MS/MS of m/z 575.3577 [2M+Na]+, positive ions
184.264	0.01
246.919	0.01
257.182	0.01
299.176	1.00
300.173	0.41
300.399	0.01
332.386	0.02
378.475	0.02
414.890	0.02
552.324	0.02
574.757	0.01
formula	C16H24N2O2
instrument	Bruker timsTOF Pro 2
collision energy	20 eV
ccs	254.0
